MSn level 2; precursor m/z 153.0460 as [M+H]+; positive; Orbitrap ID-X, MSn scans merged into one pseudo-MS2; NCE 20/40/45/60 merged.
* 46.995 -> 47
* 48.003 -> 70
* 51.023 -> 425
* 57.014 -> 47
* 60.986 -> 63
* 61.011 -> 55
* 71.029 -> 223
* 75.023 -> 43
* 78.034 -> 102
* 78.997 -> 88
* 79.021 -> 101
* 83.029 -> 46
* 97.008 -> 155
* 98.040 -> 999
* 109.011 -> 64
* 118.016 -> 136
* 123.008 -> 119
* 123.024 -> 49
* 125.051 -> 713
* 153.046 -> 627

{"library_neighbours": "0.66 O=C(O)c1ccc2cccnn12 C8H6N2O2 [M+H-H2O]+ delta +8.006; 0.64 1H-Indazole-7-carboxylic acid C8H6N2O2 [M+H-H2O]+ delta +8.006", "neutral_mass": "152.0386", "candidate_formulas": "C7H5FN2O (+0.9 ppm), C9H9Cl (-3.6 ppm)", "formula": "C7H5FN2O", "rdbe": "6", "name": "6-Fluoro-1H-indazol-3(2H)-one", "smiles": "O=c1[nH][nH]c2cc(F)ccc12"}
